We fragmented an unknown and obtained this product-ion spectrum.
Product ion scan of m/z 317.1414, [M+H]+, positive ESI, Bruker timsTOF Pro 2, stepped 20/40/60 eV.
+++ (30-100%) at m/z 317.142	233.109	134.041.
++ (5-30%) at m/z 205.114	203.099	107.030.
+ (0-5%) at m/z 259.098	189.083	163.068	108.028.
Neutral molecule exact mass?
316.1336
Fragment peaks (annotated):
233.109 C13H14FN2O+, 134.041 C8H5FN+, 107.030 C7H4F+
Molecular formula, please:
C16H17FN4O2
Q: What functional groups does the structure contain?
tertiary amine; nitrile; benzene ring; morpholine; aryl fluoride
Structure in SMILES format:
Cc1noc(C2CN(Cc3cc(C#N)ccc3F)CC(C)O2)n1
